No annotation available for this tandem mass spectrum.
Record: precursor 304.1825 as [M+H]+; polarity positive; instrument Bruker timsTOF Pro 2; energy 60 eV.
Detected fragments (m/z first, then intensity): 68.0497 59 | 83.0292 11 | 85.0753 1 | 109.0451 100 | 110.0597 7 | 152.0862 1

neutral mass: 303.1747
fragments: 110.0597 C6H8NO+, 109.0451 C7H6F+, 68.0497 C4H6N+
formula: C17H22FN3O
smiles: Cc1noc(C)c1CN1CCN(Cc2ccccc2F)CC1
